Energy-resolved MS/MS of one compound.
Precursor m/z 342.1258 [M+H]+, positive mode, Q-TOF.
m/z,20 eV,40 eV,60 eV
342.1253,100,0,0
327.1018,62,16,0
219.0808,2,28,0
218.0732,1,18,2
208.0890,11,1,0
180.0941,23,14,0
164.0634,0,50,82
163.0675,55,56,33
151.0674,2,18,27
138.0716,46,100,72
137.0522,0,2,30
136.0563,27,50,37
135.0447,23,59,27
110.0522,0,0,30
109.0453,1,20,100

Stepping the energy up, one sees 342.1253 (C18H17FN3O3+) lose its lead to 109.0453 (C7H6F+).
FRAGMENTS	327.1018 C17H14FN3O3+, 218.0732 C11H9FN3O+, 208.0890 C10H11FN3O+, 180.0941 C9H11FN3+, 164.0634 C8H7FN3+, 138.0716 C8H9FN+, 136.0563 C8H7FN+, 109.0453 C7H6F+
FORMULA	C18H16FN3O3
SMILES	Cc1cc(NCc2noc(C3COc4ccccc4O3)n2)ccc1F
